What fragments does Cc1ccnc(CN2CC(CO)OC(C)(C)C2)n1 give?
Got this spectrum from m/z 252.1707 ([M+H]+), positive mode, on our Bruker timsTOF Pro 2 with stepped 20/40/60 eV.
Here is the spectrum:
84.0816   16% [C5H10N+]
95.0611   13% [C5H7N2+]
107.0612   9% [C6H7N2+]
108.0688   44% [C6H8N2+]
136.0874   46% [C7H10N3+]
150.1033   14% [C8H12N3+]
180.1137   47% [C9H14N3O+]
252.1712   100% [C13H22N3O2+]
